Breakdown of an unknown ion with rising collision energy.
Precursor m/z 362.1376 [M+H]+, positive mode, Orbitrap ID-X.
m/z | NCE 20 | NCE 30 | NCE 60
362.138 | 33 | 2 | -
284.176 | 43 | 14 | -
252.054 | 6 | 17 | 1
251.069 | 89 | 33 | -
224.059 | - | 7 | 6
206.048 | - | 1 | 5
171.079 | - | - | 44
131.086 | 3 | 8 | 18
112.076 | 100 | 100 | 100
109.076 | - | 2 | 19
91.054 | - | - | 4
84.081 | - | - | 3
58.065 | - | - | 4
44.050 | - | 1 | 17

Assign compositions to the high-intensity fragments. 252.054 C11H11ClN3O2+, 251.069 C11H12ClN4O+, 171.079 C10H9N3+, 112.076 C6H10NO+, 109.076 C6H9N2+, 44.050 C2H6N+. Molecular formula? C17H20ClN5O2. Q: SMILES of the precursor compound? Cc1cc(C)n(-c2ccc(Cl)c(C(=O)NC3CCN(C)C(=O)C3)n2)n1.
